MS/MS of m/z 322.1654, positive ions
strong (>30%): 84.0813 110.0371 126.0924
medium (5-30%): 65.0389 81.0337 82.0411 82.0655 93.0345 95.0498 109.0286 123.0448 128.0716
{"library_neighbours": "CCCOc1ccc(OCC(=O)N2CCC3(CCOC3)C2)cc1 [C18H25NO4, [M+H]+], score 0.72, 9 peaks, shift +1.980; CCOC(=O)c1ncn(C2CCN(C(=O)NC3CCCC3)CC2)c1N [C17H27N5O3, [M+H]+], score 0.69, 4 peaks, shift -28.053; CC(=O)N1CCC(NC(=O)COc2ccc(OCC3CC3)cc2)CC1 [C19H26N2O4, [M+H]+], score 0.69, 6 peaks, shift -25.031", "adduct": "[M+H]+", "formula": "C17H23NO5", "diagnostic_ions": "84.0813 = tetrahydropyridinium (piperidine type)", "groups": "carboxylic acid; amide; benzene ring; piperidine", "name": "1-[2-(4-propoxyphenoxy)acetyl]piperidine-3-carboxylic acid", "smiles": "CCCOc1ccc(OCC(=O)N2CCCC(C(=O)O)C2)cc1", "instrument": "Bruker timsTOF Pro 2", "collision_energy": "60 eV", "ccs": "183.2"}
